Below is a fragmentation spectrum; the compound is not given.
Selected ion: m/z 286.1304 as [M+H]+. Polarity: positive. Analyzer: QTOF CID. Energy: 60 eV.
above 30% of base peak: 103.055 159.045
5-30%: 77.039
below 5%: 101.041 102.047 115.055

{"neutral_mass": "285.1226", "precursor_ion": "C14H16N5O2+", "fragments": "159.045 C10H7O2+; 103.055 C8H7+; 77.039 C6H5+", "diagnostic_ions": "77.039 = phenyl", "formula": "C14H15N5O2", "rdbe": "10", "groups": "amide, benzene ring, furan", "smiles": "n1n[nH]nc1CCCNC(=O)c1cc2cccc(C)c2o1"}
